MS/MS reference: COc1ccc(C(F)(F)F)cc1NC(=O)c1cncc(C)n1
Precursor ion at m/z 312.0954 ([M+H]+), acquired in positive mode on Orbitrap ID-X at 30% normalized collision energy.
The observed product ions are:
ProductMz|intensity|ion
71.049|17|
110.060|4|
111.055|100|
138.994|6|
139.050|33|
196.091|5|
274.079|6|
292.090|15|C14H12F2N3O2+
294.085|58|C14H11F3N3O+
